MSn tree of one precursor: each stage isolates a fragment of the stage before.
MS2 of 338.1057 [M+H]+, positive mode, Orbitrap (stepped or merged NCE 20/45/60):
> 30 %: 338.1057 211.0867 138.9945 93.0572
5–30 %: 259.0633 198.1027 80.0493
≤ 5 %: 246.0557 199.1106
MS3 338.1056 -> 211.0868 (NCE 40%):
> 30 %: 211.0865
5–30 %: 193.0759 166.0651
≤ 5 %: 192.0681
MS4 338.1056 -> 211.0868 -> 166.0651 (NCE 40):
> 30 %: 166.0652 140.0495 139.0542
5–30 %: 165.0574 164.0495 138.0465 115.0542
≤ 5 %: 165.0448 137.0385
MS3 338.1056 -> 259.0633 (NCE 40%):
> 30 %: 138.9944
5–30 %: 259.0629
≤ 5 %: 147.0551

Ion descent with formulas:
C19H17ClN3O+ -(C6H6ClN)-> C13H11N2O+ -(CH3NO)-> C12H8N+
C19H17ClN3O+ -(C5H5N)-> C14H12ClN2O+
Formula: C19H16ClN3O
Smiles: O=C(Nc1cccc(NCc2ccncc2)c1)c1ccccc1Cl
